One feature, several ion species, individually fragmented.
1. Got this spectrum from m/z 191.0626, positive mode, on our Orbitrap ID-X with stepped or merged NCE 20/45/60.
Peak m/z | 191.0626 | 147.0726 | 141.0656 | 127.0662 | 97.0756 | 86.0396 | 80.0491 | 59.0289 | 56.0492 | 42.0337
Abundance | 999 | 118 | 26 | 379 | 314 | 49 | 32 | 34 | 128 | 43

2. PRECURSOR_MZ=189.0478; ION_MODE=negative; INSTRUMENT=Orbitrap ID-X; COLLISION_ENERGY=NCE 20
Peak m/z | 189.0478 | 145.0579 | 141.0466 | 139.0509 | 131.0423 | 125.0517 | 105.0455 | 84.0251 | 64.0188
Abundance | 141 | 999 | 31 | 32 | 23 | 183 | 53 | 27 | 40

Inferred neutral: 190.0553 from 191.0626 as [M+H]+, 190.0551 from 189.0478 as [M-H]-
1. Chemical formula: C7H8F2N2O2
2. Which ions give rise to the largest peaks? from the [M-H]- precursor, 145.0579 C6H7F2N2-; 141.0466 C6H6FN2O-; 139.0509 C6H7N2O2-; 125.0517 C6H6FN2-; 105.0455 C6H5N2-
3. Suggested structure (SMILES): c1(C(=O)O)c(C)nn(C)c1C(F)F
4. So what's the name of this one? 5-(difluoromethyl)-1,3-dimethyl-1H-pyrazole-4-carboxylic acid
